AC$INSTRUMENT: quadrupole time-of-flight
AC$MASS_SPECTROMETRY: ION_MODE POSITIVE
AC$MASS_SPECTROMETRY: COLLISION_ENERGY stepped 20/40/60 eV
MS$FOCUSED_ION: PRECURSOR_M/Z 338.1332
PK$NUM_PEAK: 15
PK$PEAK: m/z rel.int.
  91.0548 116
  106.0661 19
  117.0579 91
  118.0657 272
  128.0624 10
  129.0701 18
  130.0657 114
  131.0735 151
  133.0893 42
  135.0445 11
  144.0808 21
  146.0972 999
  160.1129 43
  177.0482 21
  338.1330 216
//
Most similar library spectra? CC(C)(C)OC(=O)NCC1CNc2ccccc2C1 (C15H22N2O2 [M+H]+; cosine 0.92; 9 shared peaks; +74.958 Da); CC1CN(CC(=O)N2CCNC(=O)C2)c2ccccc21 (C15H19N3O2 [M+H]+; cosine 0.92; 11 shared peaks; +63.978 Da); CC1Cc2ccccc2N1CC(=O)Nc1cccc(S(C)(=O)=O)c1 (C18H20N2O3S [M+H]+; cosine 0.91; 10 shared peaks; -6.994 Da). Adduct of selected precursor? [M+H]+. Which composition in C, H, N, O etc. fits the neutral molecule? C19H19N3OS. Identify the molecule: N-{3-cyano-4H,5H,6H-cyclopenta[b]thiophen-2-yl}-2-(2-methyl-2,3-dihydro-1H-indol-1-yl)acetamide. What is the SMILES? CC1Cc2ccccc2N1CC(=O)Nc1sc2c(c1C#N)CCC2.
